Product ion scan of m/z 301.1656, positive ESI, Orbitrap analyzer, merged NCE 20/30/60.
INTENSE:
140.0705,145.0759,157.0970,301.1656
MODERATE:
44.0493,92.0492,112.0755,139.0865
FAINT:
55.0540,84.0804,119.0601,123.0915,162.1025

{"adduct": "[M+H]+", "formula": "C16H20N4O2", "smiles": "CC(NC(=O)C1CCN(C)C(=O)C1)c1nc2ccccc2[nH]1"}
